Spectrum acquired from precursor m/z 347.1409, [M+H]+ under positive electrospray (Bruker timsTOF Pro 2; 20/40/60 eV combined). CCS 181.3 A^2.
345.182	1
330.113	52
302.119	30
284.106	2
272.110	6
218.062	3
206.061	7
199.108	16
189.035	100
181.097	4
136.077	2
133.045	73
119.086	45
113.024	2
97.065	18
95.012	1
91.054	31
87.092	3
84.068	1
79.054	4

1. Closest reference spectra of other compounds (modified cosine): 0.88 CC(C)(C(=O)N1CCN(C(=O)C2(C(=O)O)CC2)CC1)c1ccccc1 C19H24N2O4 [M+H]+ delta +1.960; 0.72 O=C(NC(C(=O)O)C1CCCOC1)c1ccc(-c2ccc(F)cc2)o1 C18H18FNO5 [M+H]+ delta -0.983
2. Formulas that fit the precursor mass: C12H23N6O2PS (-1.3 ppm), C18H19FN2O4 (+2.1 ppm), C19H20F2N2S (+6.1 ppm), C11H16F2N8O3 (+6.6 ppm), C14H15FN8O2 (+9.9 ppm); 80 CHNOPSFCl formulas within 10 ppm
3. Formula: C18H19FN2O4
4. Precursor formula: C18H20FN2O4+
5. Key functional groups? amide; benzene ring; furan; aryl fluoride
6. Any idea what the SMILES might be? NC(=O)C1(CNC(=O)c2ccc(-c3ccccc3F)o2)CCOCC1
